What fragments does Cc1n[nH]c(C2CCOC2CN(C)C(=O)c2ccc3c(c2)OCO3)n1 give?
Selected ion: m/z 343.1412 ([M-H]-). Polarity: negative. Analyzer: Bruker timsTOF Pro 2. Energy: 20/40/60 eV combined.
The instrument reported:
strong (>30%): 343.142 [C17H19N4O4-] 178.052 [C9H8NO3-] 91.019 [C6H3O-] 134.073 [C7H8N3-] 121.030 [C7H5O2-]
medium (5-30%): 148.041 [C8H6NO2-] 195.125 [C9H15N4O-]
weak (<5%): 136.088 [C7H10N3-] 204.068 [C11H10NO3-] 122.072 [C6H8N3-]
CCS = 175.9
